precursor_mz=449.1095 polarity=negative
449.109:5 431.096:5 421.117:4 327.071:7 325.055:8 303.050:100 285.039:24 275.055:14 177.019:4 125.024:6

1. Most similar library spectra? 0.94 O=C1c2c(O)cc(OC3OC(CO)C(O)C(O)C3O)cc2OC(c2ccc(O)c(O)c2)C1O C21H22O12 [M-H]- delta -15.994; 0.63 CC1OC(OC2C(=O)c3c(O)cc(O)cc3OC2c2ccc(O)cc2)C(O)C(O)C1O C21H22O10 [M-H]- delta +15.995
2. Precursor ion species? [M-H]-
3. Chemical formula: C21H22O11
4. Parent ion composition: C21H21O11-
5. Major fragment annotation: 327.071 C14H15O9-; 325.055 C14H13O9-; 303.050 C15H11O7-; 285.039 C15H9O6-; 275.055 C14H11O6-
6. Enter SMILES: CC1OC(Oc2cc(O)c3c(c2)OC(c2ccc(O)c(O)c2)C(O)C3=O)C(O)C(O)C1O
7. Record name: Taxifolin 7-O-rhamnoside
8. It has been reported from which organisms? Hypericum japonicum
9. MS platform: Orbitrap ID-X
10. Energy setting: NCE 20%
